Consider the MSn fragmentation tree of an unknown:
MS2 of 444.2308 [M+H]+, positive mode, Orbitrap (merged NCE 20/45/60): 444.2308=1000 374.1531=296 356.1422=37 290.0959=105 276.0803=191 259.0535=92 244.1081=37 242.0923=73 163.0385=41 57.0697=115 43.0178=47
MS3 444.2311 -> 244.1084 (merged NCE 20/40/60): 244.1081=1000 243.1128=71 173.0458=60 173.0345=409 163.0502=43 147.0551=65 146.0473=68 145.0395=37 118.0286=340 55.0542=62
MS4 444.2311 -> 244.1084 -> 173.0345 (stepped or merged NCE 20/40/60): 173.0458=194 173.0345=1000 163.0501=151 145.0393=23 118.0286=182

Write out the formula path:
C24H34N3O3S+ -(C11H20OS)-> C13H14N3O2+
{"formula": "C24H33N3O3S", "smiles": "O=C(CSc1nc2cc(C(=O)N3CCCC3)ccc2c(=O)n1CCCCC)C(C)(C)C"}
